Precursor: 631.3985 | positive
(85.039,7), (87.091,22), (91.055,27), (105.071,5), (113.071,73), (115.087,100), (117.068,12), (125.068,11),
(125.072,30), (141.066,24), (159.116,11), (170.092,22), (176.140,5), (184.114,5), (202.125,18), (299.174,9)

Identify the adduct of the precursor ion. [2M+H]+. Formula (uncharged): C18H25N3O2. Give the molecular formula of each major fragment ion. 125.072 C6H9N2O+; 115.087 C5H11N2O+; 113.071 C5H9N2O+. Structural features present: lactam; urea; benzene ring. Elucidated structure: O=C1CN(C(=O)NCCC2CC2Cc2ccccc2)CCCN1. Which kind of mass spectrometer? Bruker timsTOF Pro 2. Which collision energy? 60 eV. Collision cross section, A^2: 246.6.
